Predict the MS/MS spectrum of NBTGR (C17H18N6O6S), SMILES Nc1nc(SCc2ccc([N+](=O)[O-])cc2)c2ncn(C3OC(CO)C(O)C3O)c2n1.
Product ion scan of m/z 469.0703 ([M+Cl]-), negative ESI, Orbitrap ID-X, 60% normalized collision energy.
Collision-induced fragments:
small (up to 5%): [238.073]
medium (5 to 30%): [267.063,268.071]
large (over 30%): [132.031,165.011]
